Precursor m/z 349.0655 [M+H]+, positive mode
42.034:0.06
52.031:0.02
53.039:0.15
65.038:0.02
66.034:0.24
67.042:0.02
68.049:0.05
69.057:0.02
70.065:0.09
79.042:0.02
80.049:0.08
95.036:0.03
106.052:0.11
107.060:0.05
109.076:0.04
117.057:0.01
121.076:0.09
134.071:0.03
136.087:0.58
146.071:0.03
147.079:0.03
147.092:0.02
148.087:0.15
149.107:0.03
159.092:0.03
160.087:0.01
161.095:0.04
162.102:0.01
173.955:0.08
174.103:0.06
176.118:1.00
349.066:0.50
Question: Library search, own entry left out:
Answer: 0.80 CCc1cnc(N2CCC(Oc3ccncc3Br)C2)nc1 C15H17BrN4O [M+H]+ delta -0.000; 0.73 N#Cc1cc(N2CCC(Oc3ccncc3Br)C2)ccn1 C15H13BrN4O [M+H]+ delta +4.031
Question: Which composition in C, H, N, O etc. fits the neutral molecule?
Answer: C15H17BrN4O
Question: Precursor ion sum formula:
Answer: C15H18BrN4O+
Question: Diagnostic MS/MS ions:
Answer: 70.065 = pyrrolinium (proline/pyrrolidine immonium)
Question: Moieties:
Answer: pyridine; pyrrolidine; pyrimidine; aryl bromide
Question: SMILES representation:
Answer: Cc1ncnc(N2CCC(Oc3ccncc3Br)C2)c1C
Question: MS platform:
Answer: Orbitrap ID-X, MSn scans merged into one pseudo-MS2
Question: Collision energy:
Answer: NCE 20/30/40/45/60 merged
